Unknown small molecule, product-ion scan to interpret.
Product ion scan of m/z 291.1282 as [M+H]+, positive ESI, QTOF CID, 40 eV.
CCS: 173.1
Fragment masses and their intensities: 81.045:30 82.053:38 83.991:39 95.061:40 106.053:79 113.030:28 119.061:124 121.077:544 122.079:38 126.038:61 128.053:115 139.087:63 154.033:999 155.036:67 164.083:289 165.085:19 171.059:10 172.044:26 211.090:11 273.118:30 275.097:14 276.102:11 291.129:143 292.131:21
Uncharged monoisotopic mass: 290.1201. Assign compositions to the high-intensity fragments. 164.083 C8H10N3O+; 154.033 C7H8NOS+; 128.053 C6H10NS+; 126.038 C6H8NS+; 121.077 C7H9N2+; 119.061 C7H7N2+; 106.053 C6H6N2+; 95.061 C5H7N2+. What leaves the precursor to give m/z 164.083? C6H9NS. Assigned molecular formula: C14H18N4OS. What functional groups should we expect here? amide; imidazole; thiazole. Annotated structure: CC(C)c1nc(C(=O)NC2CCc3nccn3C2)cs1.
